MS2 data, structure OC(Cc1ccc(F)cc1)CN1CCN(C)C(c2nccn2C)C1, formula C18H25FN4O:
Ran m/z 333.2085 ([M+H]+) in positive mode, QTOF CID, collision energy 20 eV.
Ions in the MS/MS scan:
**+++ [> 30 %]** 251.156, 333.209
**++ [5–30 %]** 83.061
**+ [≤ 5 %]** 98.084
Collision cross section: 180.0
